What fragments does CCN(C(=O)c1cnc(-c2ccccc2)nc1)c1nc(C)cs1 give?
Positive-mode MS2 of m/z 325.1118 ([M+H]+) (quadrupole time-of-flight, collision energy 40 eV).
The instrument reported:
s, > 30 %:
139.0332, 141.0126, 155.0610, 183.0571, 194.0390, 222.0709, 242.0756, 270.0721
m, 5–30 %:
104.0505, 112.0225, 156.0684, 157.0765, 167.0287, 224.0836, 225.0795, 255.0470, 256.0546, 269.0839, 280.0552, 284.0865
